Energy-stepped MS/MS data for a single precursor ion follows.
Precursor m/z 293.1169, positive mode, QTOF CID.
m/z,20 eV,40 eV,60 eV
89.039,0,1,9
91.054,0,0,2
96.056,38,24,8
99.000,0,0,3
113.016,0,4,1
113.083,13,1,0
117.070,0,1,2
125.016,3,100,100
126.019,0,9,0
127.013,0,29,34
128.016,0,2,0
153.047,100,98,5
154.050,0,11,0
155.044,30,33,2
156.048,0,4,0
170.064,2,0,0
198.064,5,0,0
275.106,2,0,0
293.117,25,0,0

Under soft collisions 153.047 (C9H10Cl+) leads; under hard collisions 125.016 (C7H6Cl+) leads.
Q: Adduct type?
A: [M+H]+
Q: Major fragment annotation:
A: 153.047 C9H10Cl+, 125.016 C7H6Cl+, 113.083 C4H9N4+, 96.056 C4H6N3+
Q: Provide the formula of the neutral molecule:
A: C14H17ClN4O
Q: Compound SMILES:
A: CC(NC(=O)C(C)(C)c1ccc(Cl)cc1)c1nc[nH]n1
